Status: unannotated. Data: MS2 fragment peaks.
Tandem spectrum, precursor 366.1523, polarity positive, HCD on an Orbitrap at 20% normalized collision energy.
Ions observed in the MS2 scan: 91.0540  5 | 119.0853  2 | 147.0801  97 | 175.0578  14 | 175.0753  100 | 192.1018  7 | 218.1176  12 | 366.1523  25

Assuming [M+H]+, what neutral mass results? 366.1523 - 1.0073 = 365.1450 Da.
Formula: C22H23NO2S, +0.2 ppm, RDBE 12 (one of 37 candidates at 5 ppm).
Interpreting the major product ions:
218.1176 C13H16NO2+, loss of C9H8S
192.1018 C11H14NO2+, loss of C11H10S
175.0753 C11H11O2+, loss of C11H13NS
175.0578 C11H11S+, loss of C11H13NO2
147.0801 C10H11O+, loss of C12H13NOS
Observed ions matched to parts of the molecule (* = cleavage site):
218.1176 *C(C)NC(=O)C1(c2ccccc2OC)CC1
192.1018 *NC(=O)C1(c2ccccc2OC)CC1
175.0753 *C(=O)C1(c2ccccc2OC)CC1
175.0578 *C(C)Cc1csc2ccccc12
Answer: C22H23NO2S, COc1ccccc1C1(C(=O)NC(C)Cc2csc3ccccc23)CC1
